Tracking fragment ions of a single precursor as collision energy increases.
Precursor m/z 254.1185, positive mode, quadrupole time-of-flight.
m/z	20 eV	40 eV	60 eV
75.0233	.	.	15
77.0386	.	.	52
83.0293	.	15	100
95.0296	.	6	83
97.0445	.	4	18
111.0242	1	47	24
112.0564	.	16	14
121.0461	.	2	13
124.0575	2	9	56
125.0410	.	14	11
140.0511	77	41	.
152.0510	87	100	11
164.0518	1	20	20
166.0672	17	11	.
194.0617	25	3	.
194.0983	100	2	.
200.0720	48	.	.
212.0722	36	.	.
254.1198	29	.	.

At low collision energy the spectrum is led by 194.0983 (C11H13FNO+); at high energy, 83.0293 (C5H4F+) takes over.
Adduct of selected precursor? [M+H]+
Anyone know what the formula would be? C13H16FNO3
Annotation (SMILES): COCC(=O)Nc1ccc(F)cc1OCC1CC1
